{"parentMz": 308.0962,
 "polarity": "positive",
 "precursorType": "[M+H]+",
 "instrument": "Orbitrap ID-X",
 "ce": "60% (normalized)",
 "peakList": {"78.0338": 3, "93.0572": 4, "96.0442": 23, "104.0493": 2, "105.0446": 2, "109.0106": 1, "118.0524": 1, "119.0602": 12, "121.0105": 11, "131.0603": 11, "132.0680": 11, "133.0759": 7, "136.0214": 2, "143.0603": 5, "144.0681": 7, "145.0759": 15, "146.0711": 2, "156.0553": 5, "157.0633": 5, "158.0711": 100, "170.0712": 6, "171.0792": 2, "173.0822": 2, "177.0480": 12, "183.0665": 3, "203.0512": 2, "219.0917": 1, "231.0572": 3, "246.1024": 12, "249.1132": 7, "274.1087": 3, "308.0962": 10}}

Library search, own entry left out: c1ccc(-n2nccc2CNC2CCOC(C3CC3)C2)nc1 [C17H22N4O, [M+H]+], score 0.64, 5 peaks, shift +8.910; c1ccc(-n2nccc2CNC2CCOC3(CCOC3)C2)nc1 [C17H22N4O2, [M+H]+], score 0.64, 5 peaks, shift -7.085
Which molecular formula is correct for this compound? C16H13N5S
If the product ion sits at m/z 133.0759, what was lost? C8H5N3S
Predicted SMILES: c1ccccc1-n1c(-c2c(C)nc3ccccn23)n[nH]c1=S
Which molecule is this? 5-(2-methylimidazo[1,2-a]pyridin-3-yl)-4-phenyl-4H-1,2,4-triazole-3-thiol
